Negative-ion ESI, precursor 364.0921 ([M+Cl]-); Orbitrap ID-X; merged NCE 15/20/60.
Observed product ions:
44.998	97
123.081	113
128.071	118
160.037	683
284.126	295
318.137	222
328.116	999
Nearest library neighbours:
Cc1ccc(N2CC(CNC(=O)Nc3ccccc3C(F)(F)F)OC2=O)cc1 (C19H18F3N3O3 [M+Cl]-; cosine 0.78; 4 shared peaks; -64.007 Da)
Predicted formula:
C16H18F3NO3
Assign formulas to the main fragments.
328.116 C16H17F3NO3-; 284.126 C15H17F3NO-; 160.037 C7H5F3N-; 128.071 C6H10NO2-; 123.081 C8H11O-
Proposed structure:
FC(F)(F)c1ccc(NC(=O)CC2(CC(=O)O)CCCC2)cc1
